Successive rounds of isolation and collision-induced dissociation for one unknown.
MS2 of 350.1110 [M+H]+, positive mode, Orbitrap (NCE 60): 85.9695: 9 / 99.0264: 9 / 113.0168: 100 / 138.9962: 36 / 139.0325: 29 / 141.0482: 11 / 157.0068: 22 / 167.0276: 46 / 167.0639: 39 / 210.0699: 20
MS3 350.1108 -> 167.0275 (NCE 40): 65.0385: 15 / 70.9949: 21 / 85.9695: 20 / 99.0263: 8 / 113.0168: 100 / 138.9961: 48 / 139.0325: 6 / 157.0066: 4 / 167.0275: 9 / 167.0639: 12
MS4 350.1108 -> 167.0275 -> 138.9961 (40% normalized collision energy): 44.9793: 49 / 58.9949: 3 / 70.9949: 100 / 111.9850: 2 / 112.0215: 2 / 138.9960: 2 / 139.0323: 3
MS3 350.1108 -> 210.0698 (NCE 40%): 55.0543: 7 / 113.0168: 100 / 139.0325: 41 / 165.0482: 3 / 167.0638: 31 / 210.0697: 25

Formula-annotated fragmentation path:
C15H20N5OS2+ -(C8H13N3S)-> C7H7N2OS+ -(C2H4)-> C5H3N2OS+
C15H20N5OS2+ -(C6H8N2S)-> C9H12N3OS+
formula: C15H19N5OS2
smiles: O=C(Nc1nc(C2CC2)cs1)NC1CCN(c2nccs2)CC1
